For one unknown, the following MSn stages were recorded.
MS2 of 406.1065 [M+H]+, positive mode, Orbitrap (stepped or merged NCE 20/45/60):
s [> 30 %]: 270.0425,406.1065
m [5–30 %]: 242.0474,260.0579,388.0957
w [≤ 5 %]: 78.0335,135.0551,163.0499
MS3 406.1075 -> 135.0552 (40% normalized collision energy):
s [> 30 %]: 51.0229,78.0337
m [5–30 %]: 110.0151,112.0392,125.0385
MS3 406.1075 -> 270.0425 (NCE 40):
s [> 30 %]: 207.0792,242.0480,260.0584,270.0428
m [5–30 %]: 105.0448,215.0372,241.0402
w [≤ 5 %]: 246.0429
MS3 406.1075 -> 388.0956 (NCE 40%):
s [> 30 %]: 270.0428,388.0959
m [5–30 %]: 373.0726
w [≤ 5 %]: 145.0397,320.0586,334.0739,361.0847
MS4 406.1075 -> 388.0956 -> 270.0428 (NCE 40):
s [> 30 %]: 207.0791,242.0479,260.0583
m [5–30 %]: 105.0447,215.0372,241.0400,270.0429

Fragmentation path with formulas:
C21H17ClN5O2+ -(C14H10ClN3O)-> C7H7N2O+
C21H17ClN5O2+ -(C7H8N2O)-> C14H9ClN3O+
C21H17ClN5O2+ -(H2O)-> C21H15ClN5O+ -(C7H6N2)-> C14H9ClN3O+
FORMULA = C21H16ClN5O2
SMILES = CNC(=O)c1cc(C(=O)c2ccc3nc(Nc4ccc(Cl)cc4)[nH]c3c2)ccn1
NAME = 4-{2-[(4-CHLOROPHENYL)AMINO]-1H-1,3-BENZODIAZOLE-5-CARBONYL}-N-METHYLPYRIDINE-2-CARBOXAMIDE
